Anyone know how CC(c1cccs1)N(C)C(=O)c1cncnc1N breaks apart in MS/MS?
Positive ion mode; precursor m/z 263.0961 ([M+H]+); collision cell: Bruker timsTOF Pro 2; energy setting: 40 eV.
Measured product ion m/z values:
S [30-100%]: m/z 111.0270
M [5-30%]: m/z 122.0354 153.0780 135.0676 77.0394 108.0565
W [0-5%]: m/z 95.0244 78.0470
